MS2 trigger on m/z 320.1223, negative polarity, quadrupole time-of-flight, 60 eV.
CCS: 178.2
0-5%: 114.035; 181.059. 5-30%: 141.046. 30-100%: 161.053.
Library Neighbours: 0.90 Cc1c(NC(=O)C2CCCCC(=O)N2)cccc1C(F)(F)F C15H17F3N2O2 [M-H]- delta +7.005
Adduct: [M-H]-
Candidate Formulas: C16H17F2N3O2 (+2.2 ppm), C8H22ClF2N7S (-5.7 ppm), C14H25FNO2PS (-9.9 ppm); 42 CHNOPSFCl formulas within 10 ppm
Formula: C16H17F2N3O2
Groups: amide, lactam, benzene ring, indole
Name: N-[1-(difluoromethyl)-1H-indol-6-yl]-2-(6-oxopiperidin-2-yl)acetamide
Smiles: O=C(CC1CCCC(=O)N1)Nc1ccc2ccn(C(F)F)c2c1
